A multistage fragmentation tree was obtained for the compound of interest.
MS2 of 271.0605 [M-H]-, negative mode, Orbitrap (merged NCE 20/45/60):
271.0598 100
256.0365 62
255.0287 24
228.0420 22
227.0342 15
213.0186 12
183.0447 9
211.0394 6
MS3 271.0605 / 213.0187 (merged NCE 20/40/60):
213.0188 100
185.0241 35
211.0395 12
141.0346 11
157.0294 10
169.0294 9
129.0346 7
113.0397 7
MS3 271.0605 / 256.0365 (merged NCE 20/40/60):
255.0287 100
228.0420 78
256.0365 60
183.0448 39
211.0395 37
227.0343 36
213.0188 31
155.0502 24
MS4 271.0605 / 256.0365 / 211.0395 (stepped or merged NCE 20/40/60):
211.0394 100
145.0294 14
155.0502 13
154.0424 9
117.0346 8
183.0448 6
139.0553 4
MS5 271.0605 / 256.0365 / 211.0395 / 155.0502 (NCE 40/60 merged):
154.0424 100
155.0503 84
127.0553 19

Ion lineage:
C15H11O5-, minus C3H6O gives C12H5O4-
C15H11O5-, minus CH3 gives C14H8O5-, minus CHO2 gives C13H7O3-, minus C2O2 gives C11H7O-
FORMULA: C15H12O5
CLASS: Coumarins and derivatives
NAME: Alternariol monomethyl ether
SMILES: COc1cc(O)c2c(=O)oc3cc(O)cc(C)c3c2c1
REPORTED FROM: Alternaria alternata, Alternaria tenuis, Alternaria porri, among others
